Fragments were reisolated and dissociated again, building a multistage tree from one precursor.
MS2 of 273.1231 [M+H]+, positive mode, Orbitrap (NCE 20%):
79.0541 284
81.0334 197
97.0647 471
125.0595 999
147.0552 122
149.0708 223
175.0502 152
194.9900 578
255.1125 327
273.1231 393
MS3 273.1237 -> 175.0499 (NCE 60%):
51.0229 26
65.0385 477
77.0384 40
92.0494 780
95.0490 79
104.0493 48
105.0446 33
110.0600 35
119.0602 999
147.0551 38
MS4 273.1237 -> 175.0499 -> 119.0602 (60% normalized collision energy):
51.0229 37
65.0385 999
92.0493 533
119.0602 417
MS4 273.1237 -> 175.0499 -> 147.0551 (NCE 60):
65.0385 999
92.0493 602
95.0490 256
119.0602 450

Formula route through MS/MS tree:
C15H17N2O3+ -(C6H10O)-> C9H7N2O2+ -(C2O2)-> C7H7N2+
C15H17N2O3+ -(C6H10O)-> C9H7N2O2+ -(CO)-> C8H7N2O+
Anyone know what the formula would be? C15H16N2O3
Write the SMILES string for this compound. O=C1CN(C(=O)C2CC3CCC2O3)c2ccccc2N1
